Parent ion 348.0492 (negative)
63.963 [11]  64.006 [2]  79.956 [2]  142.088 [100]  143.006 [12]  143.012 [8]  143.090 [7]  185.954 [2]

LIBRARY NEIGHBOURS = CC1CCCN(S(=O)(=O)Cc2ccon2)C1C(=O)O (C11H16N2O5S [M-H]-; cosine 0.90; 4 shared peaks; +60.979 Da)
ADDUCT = [M-H]-
NEUTRAL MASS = 349.0551
FORMULA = C14H17ClFNO4S
FRAGMENTS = 143.006 C7H5ClF-; 142.088 C7H12NO2-; 63.963 O2S-
SMILES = CC1CN(S(=O)(=O)Cc2c(F)cccc2Cl)CCC1C(=O)O
INSTRUMENT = Bruker timsTOF Pro 2
COLLISION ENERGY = 60 eV
CCS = 174.6
